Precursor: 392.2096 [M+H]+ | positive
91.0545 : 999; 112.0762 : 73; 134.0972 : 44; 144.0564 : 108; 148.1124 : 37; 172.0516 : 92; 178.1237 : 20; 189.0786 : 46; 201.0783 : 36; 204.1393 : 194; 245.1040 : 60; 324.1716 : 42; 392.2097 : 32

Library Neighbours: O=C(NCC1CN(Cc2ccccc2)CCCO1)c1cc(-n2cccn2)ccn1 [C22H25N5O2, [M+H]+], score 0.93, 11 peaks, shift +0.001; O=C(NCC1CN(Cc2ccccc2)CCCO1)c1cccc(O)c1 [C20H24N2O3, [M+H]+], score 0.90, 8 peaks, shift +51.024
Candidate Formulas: C11H28ClF2N9O2 (+0.2 ppm), C22H25N5O2 (+3.8 ppm), C19H26F5N3 (-6.0 ppm), C14H32F3N5S2 (-7.2 ppm), C21H29NO6 (+7.2 ppm); 63 CHNOPSFCl formulas within 10 ppm
Formula: C22H25N5O2
Fragments: 245.1040 C12H13N4O2+; 204.1393 C13H18NO+; 189.0786 C9H9N4O+; 172.0516 C9H6N3O+; 144.0564 C8H6N3+; 134.0972 C9H12N+; 112.0762 C6H10NO+; 91.0545 C7H7+
Smiles: O=C(NCC1CN(Cc2ccccc2)CCCO1)c1cccc(-n2cccn2)n1
Instrument: Bruker timsTOF Pro 2
Collision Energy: 40 eV
